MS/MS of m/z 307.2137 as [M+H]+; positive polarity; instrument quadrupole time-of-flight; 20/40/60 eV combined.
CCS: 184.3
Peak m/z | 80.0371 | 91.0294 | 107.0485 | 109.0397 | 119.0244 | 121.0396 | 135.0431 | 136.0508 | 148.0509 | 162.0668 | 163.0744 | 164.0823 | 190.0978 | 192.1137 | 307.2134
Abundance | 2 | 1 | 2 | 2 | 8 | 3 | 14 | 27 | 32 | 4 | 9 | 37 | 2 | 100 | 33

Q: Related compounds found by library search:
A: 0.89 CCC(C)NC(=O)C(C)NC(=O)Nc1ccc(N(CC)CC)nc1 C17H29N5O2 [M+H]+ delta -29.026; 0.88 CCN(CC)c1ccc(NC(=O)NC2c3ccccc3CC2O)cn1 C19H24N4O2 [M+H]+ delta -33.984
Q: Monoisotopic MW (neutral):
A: 306.2056
Q: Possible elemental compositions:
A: C9H26N10S (+0.5 ppm), C16H26N4O2 (+2.8 ppm), C15H30O6 (+7.1 ppm), C11H24F2N8 (-9.1 ppm); 11 CHNOPSFCl formulas within 10 ppm
Q: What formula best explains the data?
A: C16H26N4O2
Q: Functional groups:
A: urea; pyridine; morpholine
Q: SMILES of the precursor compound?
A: C1(C)CN(C(=O)Nc2ccc(N(CC)CC)nc2)CC(C)O1
Q: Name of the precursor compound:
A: N-[6-(diethylamino)pyridin-3-yl]-2,6-dimethylmorpholine-4-carboxamide
